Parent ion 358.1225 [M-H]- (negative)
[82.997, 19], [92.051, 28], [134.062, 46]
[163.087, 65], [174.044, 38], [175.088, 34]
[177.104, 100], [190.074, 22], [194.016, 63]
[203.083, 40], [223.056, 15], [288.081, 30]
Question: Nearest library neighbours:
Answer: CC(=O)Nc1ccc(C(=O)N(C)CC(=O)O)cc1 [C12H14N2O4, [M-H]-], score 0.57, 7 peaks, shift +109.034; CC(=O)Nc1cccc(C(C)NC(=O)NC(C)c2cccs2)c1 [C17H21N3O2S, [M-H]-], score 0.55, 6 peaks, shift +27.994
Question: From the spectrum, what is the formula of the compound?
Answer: C18H21N3O3S
Question: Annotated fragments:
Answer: 203.083 C11H11N2O2-; 194.016 C8H6N2O2S-; 177.104 C10H13N2O-; 163.087 C9H11N2O-; 134.062 C8H8NO-
Question: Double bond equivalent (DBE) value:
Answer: 10
Question: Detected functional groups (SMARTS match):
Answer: amide; benzene ring; thiophene
Question: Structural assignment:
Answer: CCN(CC(=O)NCc1cccs1)C(=O)c1cccc(NC(C)=O)c1
Question: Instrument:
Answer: Bruker timsTOF Pro 2
Question: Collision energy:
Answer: 40 eV
Question: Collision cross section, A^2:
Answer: 182.6
